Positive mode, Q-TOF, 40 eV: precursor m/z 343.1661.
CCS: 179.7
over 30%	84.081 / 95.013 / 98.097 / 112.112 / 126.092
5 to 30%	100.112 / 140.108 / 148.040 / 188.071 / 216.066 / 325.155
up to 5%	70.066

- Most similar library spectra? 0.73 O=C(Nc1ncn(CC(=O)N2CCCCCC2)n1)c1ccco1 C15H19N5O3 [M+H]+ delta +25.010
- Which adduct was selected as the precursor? [M+H]+
- So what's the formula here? C19H22N2O4
- Which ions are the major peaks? 112.112 C7H14N+; 98.097 C6H12N+; 95.013 C5H3O2+
- Translate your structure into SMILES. O=C(Nc1cccc(OCC(=O)N2CCCCCC2)c1)c1ccco1
